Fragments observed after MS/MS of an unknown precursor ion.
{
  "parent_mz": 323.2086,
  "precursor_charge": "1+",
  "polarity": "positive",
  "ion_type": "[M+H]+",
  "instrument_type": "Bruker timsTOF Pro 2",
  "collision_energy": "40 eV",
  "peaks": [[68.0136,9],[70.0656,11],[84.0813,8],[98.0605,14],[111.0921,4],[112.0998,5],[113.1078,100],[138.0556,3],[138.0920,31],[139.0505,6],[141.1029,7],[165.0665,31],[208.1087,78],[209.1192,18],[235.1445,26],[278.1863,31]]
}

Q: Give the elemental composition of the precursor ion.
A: C16H27N4O3+
Q: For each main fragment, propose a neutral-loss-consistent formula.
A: 278.1863 C15H24N3O2+; 235.1445 C13H19N2O2+; 208.1087 C10H14N3O2+; 165.0665 C8H9N2O2+; 138.0920 C8H12NO+; 113.1078 C6H13N2+; 98.0605 C5H8NO+; 70.0656 C4H8N+
Q: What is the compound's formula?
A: C16H26N4O3
Q: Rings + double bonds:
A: 6
Q: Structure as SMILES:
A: CCC(CC)c1cc(C(=O)N2CCN(C(C)C(N)=O)CC2)on1
